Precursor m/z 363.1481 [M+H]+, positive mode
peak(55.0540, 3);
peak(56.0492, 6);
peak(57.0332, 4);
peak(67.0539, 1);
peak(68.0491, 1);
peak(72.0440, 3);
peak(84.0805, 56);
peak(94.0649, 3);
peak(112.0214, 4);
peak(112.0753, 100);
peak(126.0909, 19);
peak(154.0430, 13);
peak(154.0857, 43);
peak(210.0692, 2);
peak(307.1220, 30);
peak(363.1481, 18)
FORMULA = C17H22N4O3S
PRECURSOR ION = C17H23N4O3S+
FRAGMENTS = 307.1220 C14H19N4O2S+; 154.0857 C8H12NO2+; 154.0430 C6H8N3S+; 126.0909 C7H12NO+; 112.0753 C6H10NO+; 84.0805 C5H10N+; 57.0332 C3H5O+; 56.0492 C3H6N+
NAME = 1-ACETYL-N-[5-(5-ETHYL-1,3,4-OXADIAZOL-2-YL)-2-METHYLTHIOPHEN-3-YL]PIPERIDINE-4-CARBOXAMIDE
SMILES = CCc1nnc(-c2cc(NC(=O)C3CCN(C(C)=O)CC3)c(C)s2)o1
INSTRUMENT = Orbitrap ID-X
COLLISION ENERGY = merged NCE 20/30/60
